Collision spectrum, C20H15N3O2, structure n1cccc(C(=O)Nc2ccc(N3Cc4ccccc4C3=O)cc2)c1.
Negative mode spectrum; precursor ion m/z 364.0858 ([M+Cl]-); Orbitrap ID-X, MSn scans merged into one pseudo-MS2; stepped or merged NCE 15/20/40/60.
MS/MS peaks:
328.1084 100 C20H14N3O2-
249.0666 60 C15H9N2O2-
78.0349 28 C5H4N-
41.9984 7 CNO-
